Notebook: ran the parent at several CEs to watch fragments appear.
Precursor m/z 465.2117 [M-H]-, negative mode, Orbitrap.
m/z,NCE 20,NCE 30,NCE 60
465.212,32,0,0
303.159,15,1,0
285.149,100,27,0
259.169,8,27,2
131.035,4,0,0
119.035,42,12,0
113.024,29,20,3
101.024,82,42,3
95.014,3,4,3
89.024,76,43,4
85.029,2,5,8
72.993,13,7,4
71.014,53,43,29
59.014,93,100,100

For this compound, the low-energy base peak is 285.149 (C18H21O3-) and the high-energy base peak is 59.014 (C2H3O2-).
FRAGMENTS: 303.159 C18H23O4-; 285.149 C18H21O3-; 119.035 C4H7O4-; 113.024 C5H5O3-; 101.024 C4H5O3-; 89.024 C3H5O3-; 72.993 C2HO3-; 71.014 C3H3O2-
FORMULA: C24H34O9
SMILES: CC(C)=CCc1cc(OC2OC(CO)C(O)C(O)C2O)cc(CC=C(C)C)c1C(O)C(=O)O
